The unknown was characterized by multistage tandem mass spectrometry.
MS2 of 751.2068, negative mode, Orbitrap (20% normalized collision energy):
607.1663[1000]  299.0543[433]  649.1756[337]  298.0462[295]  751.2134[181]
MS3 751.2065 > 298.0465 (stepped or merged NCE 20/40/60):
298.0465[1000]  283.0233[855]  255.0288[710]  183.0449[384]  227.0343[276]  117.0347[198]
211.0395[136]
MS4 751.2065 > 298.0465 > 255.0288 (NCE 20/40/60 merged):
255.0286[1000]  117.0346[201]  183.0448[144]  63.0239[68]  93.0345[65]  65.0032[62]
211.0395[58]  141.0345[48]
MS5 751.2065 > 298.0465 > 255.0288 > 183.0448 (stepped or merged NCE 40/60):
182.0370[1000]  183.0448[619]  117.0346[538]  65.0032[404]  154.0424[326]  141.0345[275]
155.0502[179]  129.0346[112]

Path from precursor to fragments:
C34H39O19- -(C18H29O13)-> C16H10O6- -(C2H3O)-> C14H7O5-
Which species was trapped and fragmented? [M-H]-. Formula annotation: C34H40O19. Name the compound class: Flavonoids / Flavonoid glycosides. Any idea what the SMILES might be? COc1cc(O)c2c(=O)c(OC3OC(COC(=O)CC(C)(O)CC(=O)O)C(OC4OC(C)C(O)C(O)C4O)C(O)C3O)c(-c3ccc(O)cc3)oc2c1.
